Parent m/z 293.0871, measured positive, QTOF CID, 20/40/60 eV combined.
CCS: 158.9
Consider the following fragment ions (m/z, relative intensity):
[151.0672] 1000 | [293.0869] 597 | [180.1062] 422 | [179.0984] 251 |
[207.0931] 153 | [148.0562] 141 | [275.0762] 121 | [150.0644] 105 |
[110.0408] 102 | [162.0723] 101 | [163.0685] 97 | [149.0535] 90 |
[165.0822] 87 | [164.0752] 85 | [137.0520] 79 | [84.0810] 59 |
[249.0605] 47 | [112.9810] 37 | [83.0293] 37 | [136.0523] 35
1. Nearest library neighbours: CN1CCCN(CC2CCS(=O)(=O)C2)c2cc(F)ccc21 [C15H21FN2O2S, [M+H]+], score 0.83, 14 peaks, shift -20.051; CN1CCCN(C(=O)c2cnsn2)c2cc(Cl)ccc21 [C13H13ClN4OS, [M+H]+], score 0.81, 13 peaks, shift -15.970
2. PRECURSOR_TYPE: [M+H]+
3. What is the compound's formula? C13H13FN4OS
4. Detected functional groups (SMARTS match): amide; aniline nitrogen; benzene ring; aryl fluoride
5. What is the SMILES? CN1CCCN(C(=O)c2cnsn2)c2cc(F)ccc21
